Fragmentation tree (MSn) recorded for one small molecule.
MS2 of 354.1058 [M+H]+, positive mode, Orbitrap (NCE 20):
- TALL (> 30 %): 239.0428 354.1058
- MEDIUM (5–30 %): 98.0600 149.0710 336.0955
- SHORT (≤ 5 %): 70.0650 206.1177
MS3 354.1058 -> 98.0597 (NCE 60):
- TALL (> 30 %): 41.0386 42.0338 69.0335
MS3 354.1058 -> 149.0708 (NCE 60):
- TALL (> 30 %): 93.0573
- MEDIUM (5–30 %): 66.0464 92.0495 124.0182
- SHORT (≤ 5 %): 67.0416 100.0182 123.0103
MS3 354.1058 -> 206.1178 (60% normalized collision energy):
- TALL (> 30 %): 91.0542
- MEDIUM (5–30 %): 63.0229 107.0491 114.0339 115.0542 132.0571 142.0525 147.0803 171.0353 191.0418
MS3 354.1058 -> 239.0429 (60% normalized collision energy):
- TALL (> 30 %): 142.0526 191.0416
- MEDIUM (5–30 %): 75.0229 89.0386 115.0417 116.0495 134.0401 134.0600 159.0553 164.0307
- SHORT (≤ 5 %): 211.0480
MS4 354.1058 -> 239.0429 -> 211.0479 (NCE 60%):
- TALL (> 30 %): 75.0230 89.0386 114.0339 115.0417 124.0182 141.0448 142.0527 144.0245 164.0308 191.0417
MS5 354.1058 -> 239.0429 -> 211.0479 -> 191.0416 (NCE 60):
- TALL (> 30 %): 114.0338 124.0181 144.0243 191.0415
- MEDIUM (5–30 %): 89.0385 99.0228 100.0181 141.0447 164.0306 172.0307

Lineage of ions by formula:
C16H15F3N3O3+ -(C11H7F3N2O2)-> C5H8NO+
C16H15F3N3O3+ -(C5H9NO2)-> C11H6F3N2O+ -(CO)-> C10H6F3N2+ -(FH)-> C10H5F2N2+
So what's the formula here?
C16H14F3N3O3
Give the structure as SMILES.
O=C(O)C1CCN(C(=O)c2cccc(-n3ccc(C(F)(F)F)n3)c2)C1
